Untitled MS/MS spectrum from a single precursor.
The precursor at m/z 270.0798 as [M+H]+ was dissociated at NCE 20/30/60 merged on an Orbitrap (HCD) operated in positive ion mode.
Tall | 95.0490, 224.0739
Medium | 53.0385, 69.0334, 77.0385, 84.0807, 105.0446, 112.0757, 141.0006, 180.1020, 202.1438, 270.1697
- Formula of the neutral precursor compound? C12H15NO4S
- Give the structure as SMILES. O=C(O)C1CCCCN1S(=O)(=O)c1ccccc1
